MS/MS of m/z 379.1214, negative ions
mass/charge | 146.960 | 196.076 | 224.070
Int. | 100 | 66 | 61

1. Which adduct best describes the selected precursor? [M+Cl]-
2. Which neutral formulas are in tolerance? C22H20N2O2 (-1.4 ppm), C17H20F4N2O (+2.4 ppm), C11H22F2N4O6 (+3.7 ppm), C17H23F3N2S (-4.1 ppm); 32 CHNOPSFCl formulas within 5 ppm
3. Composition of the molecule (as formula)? C22H20N2O2
4. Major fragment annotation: 196.076 C13H10NO-
5. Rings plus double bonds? 14
6. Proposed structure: Cc1ccccc1N1CC(C(=O)Nc2ccc3ccccc3c2)CC1=O
7. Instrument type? Orbitrap ID-X
8. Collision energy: NCE 60%
